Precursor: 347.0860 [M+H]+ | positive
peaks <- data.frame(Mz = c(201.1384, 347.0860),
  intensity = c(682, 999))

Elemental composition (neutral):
C16H19BrN4
Key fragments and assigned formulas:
201.1384 C13H17N2+
Enter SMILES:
Brc1cnn(C2CC3CCC(C2)N3Cc2ccncc2)c1
Instrument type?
Orbitrap ID-X
CE:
NCE 20%
